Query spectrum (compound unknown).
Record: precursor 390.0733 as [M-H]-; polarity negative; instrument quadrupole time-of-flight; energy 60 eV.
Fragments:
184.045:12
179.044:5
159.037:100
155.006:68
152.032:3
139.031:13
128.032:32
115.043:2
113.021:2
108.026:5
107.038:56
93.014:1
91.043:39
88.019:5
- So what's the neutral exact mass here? 391.0802
- Deduce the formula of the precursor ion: C18H14F2N3O3S-
- Assigned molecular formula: C18H15F2N3O3S
- What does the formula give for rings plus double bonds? 12
- Anyone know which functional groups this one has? amide; sulfone; benzene ring; pyrazole; aryl fluoride
- Annotation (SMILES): CCS(=O)(=O)c1ccc(NC(=O)c2cnn(-c3ccc(F)cc3F)c2)cc1
